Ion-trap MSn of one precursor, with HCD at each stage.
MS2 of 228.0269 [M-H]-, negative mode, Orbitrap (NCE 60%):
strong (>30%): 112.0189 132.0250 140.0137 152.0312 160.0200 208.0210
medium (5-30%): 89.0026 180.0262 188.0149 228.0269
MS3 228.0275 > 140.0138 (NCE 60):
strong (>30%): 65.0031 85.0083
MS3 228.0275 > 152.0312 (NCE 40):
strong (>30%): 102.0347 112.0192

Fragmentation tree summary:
C10H5F3NO2- -(CH3F3O)-> C9H2NO-
{"formula": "C10H6F3NO2", "class": "Coumarins and derivatives", "smiles": "Nc1ccc2c(C(F)(F)F)cc(=O)oc2c1"}
